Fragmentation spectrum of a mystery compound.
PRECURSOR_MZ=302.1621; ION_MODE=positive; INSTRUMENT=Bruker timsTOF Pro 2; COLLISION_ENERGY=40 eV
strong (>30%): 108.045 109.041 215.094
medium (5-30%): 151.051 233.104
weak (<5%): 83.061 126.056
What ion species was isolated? [M+H]+. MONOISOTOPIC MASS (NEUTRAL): 301.1539. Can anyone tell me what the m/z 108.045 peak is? C6H6NO+. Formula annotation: C15H19N5O2. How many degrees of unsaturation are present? 9. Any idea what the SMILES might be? Cn1nccc1C(=O)NCc1cc(OC2CCNC2)ccn1. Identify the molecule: 1-methyl-N-{[4-(pyrrolidin-3-yloxy)pyridin-2-yl]methyl}-1H-pyrazole-5-carboxamide.
